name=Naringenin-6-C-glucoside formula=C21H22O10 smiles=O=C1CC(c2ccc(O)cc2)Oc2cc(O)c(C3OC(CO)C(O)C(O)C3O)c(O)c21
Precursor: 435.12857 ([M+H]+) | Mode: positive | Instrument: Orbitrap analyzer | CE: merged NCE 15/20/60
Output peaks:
417.12091 26
399.10932 47 C21H19O8+
381.09872 34 C21H17O7+
369.09897 20 C20H17O7+
351.08745 38 C20H15O6+
339.08747 86 C19H15O6+
315.08771 80 C17H15O6+
297.07624 37 C17H13O5+
285.07690 73 C16H13O5+
261.04020 30 C13H9O6+
231.02933 39 C12H7O5+
219.02897 30 C11H7O5+
195.02891 100 C9H7O5+
191.03380 46 C10H7O4+
183.02881 39 C8H7O5+
177.01839 28 C9H5O4+
165.01816 62 C8H5O4+
147.04369 22 C9H7O2+
121.02814 27 C7H5O2+
85.02799 32 C4H5O2+
